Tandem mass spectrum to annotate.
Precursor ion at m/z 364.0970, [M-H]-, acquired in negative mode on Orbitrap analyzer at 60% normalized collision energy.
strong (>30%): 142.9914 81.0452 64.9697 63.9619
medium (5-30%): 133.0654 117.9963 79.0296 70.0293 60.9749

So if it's [M-H]-, the molecule itself is 364.0970 + 1.0073 = 365.1043 Da.
Within 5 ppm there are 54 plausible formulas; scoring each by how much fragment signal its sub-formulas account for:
C14H21F2N3O2S2 -0.1 ppm, 100%
C16H19N3O5S -0.7 ppm, 100%
C11H20ClN7O3S +1.6 ppm, 100%
C10H20N7O4PS +2.1 ppm, 100%
C11H19F4N3O4S +2.8 ppm, 97%
Fragment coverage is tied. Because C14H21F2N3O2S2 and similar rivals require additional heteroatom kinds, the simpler C16H19N3O5S is chosen (-0.7 ppm; RDBE 9).
Key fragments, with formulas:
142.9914 C4H3N2O2S-, loss of C12H15NO3
133.0654 C9H9O-, loss of C7H9N3O4S
117.9963 C3H4NO2S-, loss of C13H14N2O3
81.0452 C4H5N2-, loss of C12H13NO5S
79.0296 C4H3N2-, loss of C12H15NO5S
64.9697 HO2S-, loss of C16H17N3O3
63.9619 O2S-, loss of C16H18N3O3
Observed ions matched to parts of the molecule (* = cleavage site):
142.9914 *Cn1cc(S(*)(=O)=O)cn1
133.0654 *CC(*)c1cccc(OC)c1
81.0452 *Cn1cc(*)cn1
79.0296 *Cn1cc(*)cn1
It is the C16H19N3O5S compound drawn as COc1cccc(C2CCCN2S(=O)(=O)c2cnn(CC(=O)O)c2)c1.
